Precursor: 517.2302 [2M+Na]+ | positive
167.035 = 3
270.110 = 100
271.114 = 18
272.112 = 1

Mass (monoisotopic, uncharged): 247.1208. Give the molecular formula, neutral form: C14H17NO3. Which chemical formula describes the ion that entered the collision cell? C28H34N2NaO6+. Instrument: Bruker timsTOF Pro 2. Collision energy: 20/40/60 eV combined. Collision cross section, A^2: 218.8.
